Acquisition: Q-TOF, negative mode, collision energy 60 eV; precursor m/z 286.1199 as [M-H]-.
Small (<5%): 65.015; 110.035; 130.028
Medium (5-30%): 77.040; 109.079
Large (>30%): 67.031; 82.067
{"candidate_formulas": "C15H17N3O3 (+0.6 ppm), C13H19F2N3S (+1.4 ppm), C12H21ClF3NO (+2.8 ppm), C8H14FN9O2 (+6.0 ppm), C8H22FN5OS2 (+7.6 ppm); 29 CHNOPSFCl formulas within 10 ppm", "formula": "C15H17N3O3", "precursor_ion": "C15H16N3O3-", "fragments": "109.079 C6H9N2-, 77.040 C6H5-, 67.031 C3H3N2-", "smiles": "CCCn1nccc1C(=O)NCc1cccc(C(=O)O)c1"}
